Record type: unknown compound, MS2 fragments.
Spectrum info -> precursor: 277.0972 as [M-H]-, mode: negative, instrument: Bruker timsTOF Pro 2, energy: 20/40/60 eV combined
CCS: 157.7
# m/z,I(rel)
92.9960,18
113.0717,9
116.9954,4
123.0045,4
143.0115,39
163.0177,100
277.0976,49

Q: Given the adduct [M-H]-, what is the neutral mass? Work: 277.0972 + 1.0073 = 278.1045 Da.
Elemental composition C12H14F4N2O (+0.9 ppm, RDBE 5), picked from 26 formulas within 10 ppm.
How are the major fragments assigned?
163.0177 C7H3F4-, loss of C5H10N2O
143.0115 C7H2F3-, loss of C5H11FN2O
123.0045 C7HF2-, loss of C5H12F2N2O
113.0717 C5H9N2O-, loss of C7H4F4
For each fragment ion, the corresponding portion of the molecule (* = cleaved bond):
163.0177 *c1cc(F)cc(C(F)(F)F)c1
113.0717 *C(=O)N(C)C(C)CN
These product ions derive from CC(CN)N(C)C(=O)c1cc(F)cc(C(F)(F)F)c1, molecular formula C12H14F4N2O.
